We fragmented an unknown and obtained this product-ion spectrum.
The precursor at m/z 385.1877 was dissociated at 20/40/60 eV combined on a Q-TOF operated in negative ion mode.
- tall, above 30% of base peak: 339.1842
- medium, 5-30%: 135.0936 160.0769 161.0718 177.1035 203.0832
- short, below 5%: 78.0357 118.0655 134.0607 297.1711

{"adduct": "[M+HCOO]-", "neutral_mass": "340.1899", "fragments": "339.1842 C19H23N4O2-; 297.1711 C17H21N4O-; 203.0832 C11H11N2O2-; 177.1035 C10H13N2O-; 161.0718 C9H9N2O-; 160.0769 C10H10NO-; 135.0936 C8H11N2-; 118.0655 C8H8N-", "neutral_losses": "CH2O2 (formic acid from the adduct) to 339.1842", "formula": "C19H24N4O2", "groups": "amide; urea; benzene ring; pyridine", "smiles": "CCC(NC(=O)NC(C)c1cccc(NC(C)=O)c1)c1ccncc1"}
